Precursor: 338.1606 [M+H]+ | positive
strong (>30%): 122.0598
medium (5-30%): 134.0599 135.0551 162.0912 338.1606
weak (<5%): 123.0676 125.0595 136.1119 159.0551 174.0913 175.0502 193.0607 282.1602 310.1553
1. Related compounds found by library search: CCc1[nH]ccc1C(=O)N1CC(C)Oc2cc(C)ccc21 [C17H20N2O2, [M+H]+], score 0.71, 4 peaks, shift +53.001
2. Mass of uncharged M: 337.1539
3. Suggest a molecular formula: C18H19N5O2
4. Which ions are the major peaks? 162.0912 C10H12NO+; 134.0599 C8H8NO+
5. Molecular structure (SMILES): CCN(C(=O)c1nnn(-c2ccc(OC)cc2)n1)c1ccccc1C
6. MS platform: Orbitrap ID-X
7. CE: 15% (normalized)
